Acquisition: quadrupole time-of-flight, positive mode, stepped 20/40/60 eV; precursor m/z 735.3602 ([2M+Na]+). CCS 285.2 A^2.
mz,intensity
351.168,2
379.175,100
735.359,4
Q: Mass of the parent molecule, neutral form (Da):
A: 356.1848
Q: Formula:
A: C19H24N4O3
Q: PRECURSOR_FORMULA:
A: C38H48N8NaO6+
Q: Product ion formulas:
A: 379.175 C19H24N4NaO3+
Q: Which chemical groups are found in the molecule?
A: amide; benzene ring
Q: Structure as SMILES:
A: CCOC1COCC1n1cc(C(=O)N2c3ccccc3CC2(C)C)nn1
